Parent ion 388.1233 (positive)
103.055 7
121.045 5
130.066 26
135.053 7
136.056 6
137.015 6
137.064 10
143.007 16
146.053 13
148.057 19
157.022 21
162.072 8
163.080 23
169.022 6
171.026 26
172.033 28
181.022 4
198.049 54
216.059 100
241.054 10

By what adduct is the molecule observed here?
[M+H]+
Formula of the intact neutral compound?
C20H19ClFN3O2
Precursor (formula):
C20H20ClFN3O2+
Proposed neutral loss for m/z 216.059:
C10H8N2O
Can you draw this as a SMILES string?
CC(NC(=O)N1CCOC(c2ccc(F)c(Cl)c2)C1)c1cccc(C#N)c1
Which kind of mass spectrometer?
Bruker timsTOF Pro 2
Collision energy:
40 eV
Collision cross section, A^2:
194.2
